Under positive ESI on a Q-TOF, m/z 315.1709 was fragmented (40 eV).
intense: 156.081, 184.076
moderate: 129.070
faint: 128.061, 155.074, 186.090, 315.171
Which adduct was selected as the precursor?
[M+H]+
Formula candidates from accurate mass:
C18H22N2O3 (+1.8 ppm), C8H20F2N8O3 (+3.1 ppm), C17H27ClO3 (-4.0 ppm), C12H27ClN2O5 (+8.8 ppm); 36 CHNOPSFCl formulas within 10 ppm
What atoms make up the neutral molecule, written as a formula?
C18H22N2O3
Exercise: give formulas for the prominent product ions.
184.076 C12H10NO+; 156.081 C11H10N+
Tentative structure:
COCC1CN(C(=O)c2c(C)nc3ccccc3c2C)CCO1
